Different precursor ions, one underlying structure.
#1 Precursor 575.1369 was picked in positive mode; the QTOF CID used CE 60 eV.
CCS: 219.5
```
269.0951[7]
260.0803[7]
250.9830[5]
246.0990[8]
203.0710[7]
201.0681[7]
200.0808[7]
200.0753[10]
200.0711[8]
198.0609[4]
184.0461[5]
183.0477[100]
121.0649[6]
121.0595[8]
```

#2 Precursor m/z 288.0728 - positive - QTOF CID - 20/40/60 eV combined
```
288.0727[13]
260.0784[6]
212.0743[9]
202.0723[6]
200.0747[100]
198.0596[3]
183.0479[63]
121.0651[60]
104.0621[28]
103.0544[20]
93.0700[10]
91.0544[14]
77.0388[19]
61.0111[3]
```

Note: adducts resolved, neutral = 287.0648 from 575.1369 as [2M+H]+, 287.0655 from 288.0728 as [M+H]+.
FORMULA	C12H17NO3S2
FRAGMENTS	from the [2M+H]+ precursor, 200.0753 C9H14NO2S+, 183.0477 C9H11O2S+
SMILES	S(C)CC(=O)NCCc1ccc(S(C)(=O)=O)cc1
